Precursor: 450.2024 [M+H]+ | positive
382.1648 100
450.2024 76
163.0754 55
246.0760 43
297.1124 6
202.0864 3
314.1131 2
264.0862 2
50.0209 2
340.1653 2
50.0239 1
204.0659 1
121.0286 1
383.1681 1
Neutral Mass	449.1951
Candidate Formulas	C25H27N3O5 (+0.1 ppm), C18H37Cl2NO7 (+0.9 ppm), C13H27F4N9O2S (+1.5 ppm), C26H28FN3OS (+3.1 ppm), C17H31F4N3O4S (-4.5 ppm); 83 CHNOPSFCl formulas within 5 ppm
Formula	C25H27N3O5
Fragments	382.1648 C22H24NO5+, 246.0760 C13H12NO4+, 163.0754 C10H11O2+
Rdbe	14
Smiles	CCCOc1ccc(C(O)=C2C(=O)C(=O)N(CCCn3ccnc3)C2c2ccc(C)o2)cc1
Instrument	Orbitrap ID-X
Collision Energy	NCE 20
